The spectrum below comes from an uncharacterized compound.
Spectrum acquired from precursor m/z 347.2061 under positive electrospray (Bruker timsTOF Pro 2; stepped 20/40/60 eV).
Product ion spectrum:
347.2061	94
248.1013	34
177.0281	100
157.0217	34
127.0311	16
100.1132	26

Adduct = [M+H]+
Formula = C16H25F3N4O
Groups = amide; tertiary amine; piperidine; pyrazole; trifluoromethyl
Name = N-[2-methyl-2-(3-methylpiperidin-1-yl)propyl]-1-(2,2,2-trifluoroethyl)-1H-pyrazole-5-carboxamide
Smiles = CC1CCCN(C(C)(C)CNC(=O)c2ccnn2CC(F)(F)F)C1
